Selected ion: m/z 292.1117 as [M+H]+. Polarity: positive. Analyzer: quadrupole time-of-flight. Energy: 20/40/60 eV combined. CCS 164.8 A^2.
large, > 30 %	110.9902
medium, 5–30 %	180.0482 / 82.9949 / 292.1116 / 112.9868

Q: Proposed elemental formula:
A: C14H17N3O2S
Q: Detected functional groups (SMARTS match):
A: amide, pyrrolidine, thiophene
Q: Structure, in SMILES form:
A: CC(C)c1nc(C2CCCN2C(=O)c2ccsc2)no1
